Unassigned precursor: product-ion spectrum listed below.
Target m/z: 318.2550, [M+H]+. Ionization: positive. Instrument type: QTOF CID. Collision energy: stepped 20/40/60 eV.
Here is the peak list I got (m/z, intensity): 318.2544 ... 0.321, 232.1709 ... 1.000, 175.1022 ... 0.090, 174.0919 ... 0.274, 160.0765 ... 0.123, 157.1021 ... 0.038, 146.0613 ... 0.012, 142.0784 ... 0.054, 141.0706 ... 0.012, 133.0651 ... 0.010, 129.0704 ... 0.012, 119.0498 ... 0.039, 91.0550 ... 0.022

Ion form [M+H]+; neutral M computed as 318.2550 - 1.0073 = 317.2477.
Mass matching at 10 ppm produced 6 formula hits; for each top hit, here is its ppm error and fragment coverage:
C17H36NO2P -2.0 ppm, 1%
C19H31N3O +3.2 ppm, 93%
C12H28FN9 +8.0 ppm, 3%
m/z 232.1709: C15H22NO+ (C19H31N3O); unassigned (C12H28FN9).
Of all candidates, C19H31N3O explains the product ions best (+3.2 ppm, RDBE 6).
What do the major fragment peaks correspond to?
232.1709 C15H22NO+, loss of C4H10N2
174.0919 C11H12NO+, loss of C8H20N2
160.0765 C10H10NO+, loss of C9H22N2
142.0784 C11H10+, loss of C8H22N3O
119.0498 C8H7O+, loss of C11H25N3
Product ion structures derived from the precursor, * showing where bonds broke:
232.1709 *CCN(C)C(=O)c1ccccc1CC(C)(C)C
174.0919 *CCN(C)C(=O)c1ccccc1C*
119.0498 *Cc1ccccc1C(*)=O
Compound: 2-(2,2-dimethylpropyl)-N-methyl-N-[2-(piperazin-1-yl)ethyl]benzamide. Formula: C19H31N3O. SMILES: CN(CCN1CCNCC1)C(=O)c1ccccc1CC(C)(C)C.
